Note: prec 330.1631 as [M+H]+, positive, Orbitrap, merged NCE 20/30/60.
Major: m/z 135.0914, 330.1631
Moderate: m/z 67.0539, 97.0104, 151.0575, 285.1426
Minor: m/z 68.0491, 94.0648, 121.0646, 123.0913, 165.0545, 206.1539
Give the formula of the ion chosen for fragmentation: C18H24N3OS+. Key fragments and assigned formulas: 151.0575 C9H11S+; 135.0914 C8H11N2+; 97.0104 C5H5S+. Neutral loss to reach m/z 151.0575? C9H13N3O. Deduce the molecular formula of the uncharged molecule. C18H23N3OS. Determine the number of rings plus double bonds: 9. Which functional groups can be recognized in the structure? amide, thiophene, pyrazole. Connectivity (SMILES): Cn1nc(CNC(=O)C2(c3cccs3)CCCC2)cc1C1CC1.
